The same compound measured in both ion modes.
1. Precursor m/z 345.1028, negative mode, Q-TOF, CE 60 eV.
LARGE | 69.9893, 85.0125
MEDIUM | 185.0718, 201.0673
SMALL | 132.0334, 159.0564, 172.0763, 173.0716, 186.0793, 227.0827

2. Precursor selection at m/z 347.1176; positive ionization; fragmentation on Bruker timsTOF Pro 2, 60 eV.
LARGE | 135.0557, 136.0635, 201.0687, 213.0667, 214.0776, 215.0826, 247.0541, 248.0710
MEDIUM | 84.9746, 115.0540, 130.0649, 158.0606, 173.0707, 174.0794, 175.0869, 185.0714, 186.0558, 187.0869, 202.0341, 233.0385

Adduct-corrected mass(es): 346.1101 from 345.1028 as [M-H]-; 346.1103 from 347.1176 as [M+H]+.
- Formula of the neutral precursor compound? C16H18N4O3S
- Major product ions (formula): from the [M-H]- precursor, 201.0673 C11H9N2O2-; 185.0718 C11H9N2O-
- Structure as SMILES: CCc1nnsc1C(=O)Nc1ccc(N2CCCC2=O)c(OC)c1
